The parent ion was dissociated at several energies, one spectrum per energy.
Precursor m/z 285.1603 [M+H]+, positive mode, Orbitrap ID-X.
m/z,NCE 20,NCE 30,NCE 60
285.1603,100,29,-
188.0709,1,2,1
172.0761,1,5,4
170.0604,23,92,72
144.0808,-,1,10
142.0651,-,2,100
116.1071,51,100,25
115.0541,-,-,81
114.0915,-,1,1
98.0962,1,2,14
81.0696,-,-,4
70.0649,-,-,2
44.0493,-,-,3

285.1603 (C17H21N2O2+) dominates at low energy and 142.0651 (C10H8N+) at high energy.
fragments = 170.0604 C11H8NO+; 142.0651 C10H8N+; 116.1071 C6H14NO+; 98.0962 C6H12N+
formula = C17H20N2O2
smiles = OCC1CCCCN1C(=O)c1cnc2ccccc2c1C
